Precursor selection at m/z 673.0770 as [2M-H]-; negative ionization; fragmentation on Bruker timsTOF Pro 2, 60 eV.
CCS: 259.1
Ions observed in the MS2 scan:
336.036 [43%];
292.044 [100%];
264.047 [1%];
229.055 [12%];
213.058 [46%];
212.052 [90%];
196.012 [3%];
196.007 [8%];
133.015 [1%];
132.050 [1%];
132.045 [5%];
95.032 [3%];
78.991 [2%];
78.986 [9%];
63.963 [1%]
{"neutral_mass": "337.0420", "formula": "C15H12FNO5S", "fragments": "212.052 C13H7FNO-; 78.986 CH3O2S-", "smiles": "CS(=O)(=O)c1cc(NC(=O)c2cccc(F)c2)cc(C(=O)O)c1"}
